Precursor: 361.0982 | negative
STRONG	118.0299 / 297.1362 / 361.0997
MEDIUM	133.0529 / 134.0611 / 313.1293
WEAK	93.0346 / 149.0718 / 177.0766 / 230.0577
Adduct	[M-H]-
Candidate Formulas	C16H18N4O4S (+1.7 ppm), C21H18N2O2S (-9.5 ppm), C12H19F4N2O4P (+10.0 ppm); 114 CHNOPSFCl formulas within 10 ppm
Formula	C16H18N4O4S
Groups	sulfonamide, benzene ring, pyrazole
Smiles	Cn1cc(C2OCCC2NS(=O)(=O)Cc2noc3ccccc23)cn1
Instrument	Bruker timsTOF Pro 2
Collision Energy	20 eV
Ccs	180.9
